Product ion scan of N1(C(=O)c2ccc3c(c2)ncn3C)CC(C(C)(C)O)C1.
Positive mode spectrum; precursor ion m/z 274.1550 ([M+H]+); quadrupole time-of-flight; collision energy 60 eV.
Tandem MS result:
TALL: [132.069 [C8H8N2+] 131.061 [C8H7N2+]]
MEDIUM: [104.050 [C7H6N+] 188.083 [C10H10N3O+]]
SHORT: [145.077]
